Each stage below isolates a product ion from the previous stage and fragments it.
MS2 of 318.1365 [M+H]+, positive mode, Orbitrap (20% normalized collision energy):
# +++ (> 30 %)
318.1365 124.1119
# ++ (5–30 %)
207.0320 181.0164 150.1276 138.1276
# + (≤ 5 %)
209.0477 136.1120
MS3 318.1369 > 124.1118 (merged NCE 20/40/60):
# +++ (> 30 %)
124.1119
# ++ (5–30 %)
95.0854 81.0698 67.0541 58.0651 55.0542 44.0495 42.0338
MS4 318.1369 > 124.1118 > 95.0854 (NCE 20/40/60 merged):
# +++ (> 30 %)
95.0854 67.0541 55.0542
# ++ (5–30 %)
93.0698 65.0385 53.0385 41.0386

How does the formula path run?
C17H21ClN3O+ -(C9H7ClN2O)-> C8H14N+ -(CH3N)-> C7H11+
{"formula": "C17H20ClN3O", "smiles": "Clc1ccc2oc(N3CC(N4CC5CCCC5C4)C3)nc2c1"}
